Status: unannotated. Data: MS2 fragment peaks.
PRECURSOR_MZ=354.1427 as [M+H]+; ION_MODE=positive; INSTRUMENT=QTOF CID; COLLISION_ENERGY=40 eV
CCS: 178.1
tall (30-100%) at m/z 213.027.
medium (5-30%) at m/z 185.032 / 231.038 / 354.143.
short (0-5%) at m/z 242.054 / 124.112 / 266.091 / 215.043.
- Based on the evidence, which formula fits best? C17H18F3N3O2
- Structure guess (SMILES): CC1(C)CN(C(=O)c2cccn3cc(C(F)(F)F)nc23)C2COCC21
